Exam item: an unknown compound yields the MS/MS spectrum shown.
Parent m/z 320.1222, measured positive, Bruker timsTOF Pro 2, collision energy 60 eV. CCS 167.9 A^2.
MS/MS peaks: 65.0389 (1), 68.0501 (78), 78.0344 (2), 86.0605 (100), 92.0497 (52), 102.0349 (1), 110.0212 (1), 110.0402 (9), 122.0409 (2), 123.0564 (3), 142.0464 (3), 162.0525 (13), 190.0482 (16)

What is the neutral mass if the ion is [M+H]+? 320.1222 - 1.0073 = 319.1149 Da.
Of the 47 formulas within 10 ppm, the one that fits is C13H16F3N3O3 (+1.7 ppm, RDBE 6).
Main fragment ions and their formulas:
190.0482 C8H7F3NO+, loss of C5H10N2O2
162.0525 C7H7F3N+, loss of C6H10N2O3
92.0497 C6H6N+, loss of C7H11F3N2O3
86.0605 C4H8NO+, loss of C9H9F3N2O2
68.0501 C4H6N+, loss of C9H11F3N2O3
Putative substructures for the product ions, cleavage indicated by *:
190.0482 *Cc1cccnc1OCC(F)(F)F
92.0497 *Cc1cccnc1*
86.0605 *C1CC(O)CN1
68.0501 *C1CNC(*)C1
The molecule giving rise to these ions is c1cnc(OCC(F)(F)F)c(CNC(=O)C2CC(O)CN2)c1 (C13H16F3N3O3).
Isomers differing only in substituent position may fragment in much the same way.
